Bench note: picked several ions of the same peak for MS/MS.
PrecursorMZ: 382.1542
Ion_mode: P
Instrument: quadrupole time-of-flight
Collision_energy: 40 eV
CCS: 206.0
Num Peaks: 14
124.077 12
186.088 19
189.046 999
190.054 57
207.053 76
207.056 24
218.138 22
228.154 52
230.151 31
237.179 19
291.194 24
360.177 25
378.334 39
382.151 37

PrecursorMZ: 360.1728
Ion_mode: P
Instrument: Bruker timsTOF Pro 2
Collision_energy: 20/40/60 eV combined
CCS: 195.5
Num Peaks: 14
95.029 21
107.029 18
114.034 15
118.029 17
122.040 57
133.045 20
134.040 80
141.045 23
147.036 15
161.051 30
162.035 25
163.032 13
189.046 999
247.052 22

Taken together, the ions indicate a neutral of 359.1650 from 382.1542 as [M+Na]+, 359.1655 from 360.1728 as [M+H]+.
FORMULA: C19H22FN3O3
FRAGMENTS: from the [M+Na]+ precursor, 207.053 C11H8N2NaO+; 190.054 C10H7FN2O+; 189.046 C10H6FN2O+
NAME: (cycloheptylcarbamoyl)methyl 1-(2-fluorophenyl)-1H-pyrazole-4-carboxylate
SMILES: O=C(COC(=O)c1cnn(-c2ccccc2F)c1)NC1CCCCCC1
